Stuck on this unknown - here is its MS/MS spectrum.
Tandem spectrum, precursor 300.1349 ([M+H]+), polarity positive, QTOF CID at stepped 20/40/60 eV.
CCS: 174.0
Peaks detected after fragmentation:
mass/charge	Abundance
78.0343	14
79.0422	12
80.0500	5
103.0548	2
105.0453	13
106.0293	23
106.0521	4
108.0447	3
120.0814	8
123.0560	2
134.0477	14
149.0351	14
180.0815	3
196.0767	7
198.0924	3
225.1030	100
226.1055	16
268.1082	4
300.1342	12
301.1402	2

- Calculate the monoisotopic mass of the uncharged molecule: 299.1270
- PRECURSOR_FORMULA: C16H18N3O3+
- Assigned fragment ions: 225.1030 C14H13N2O+, 134.0477 C7H6N2O+, 120.0814 C8H10N+, 106.0293 C6H4NO+, 105.0453 C6H5N2+, 80.0500 C5H6N+, 79.0422 C5H5N+, 78.0343 C5H4N+
- Write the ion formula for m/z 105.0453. C6H5N2+
- Which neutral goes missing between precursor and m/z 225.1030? C2H5NO2
- Key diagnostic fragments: 120.0814 = phenylalanine immonium
- Formula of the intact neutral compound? C16H17N3O3
- How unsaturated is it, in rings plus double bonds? 10
- Functional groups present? amide; benzene ring; pyridine
- Structure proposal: CONC(=O)C(Cc1ccccc1)NC(=O)c1cccnc1
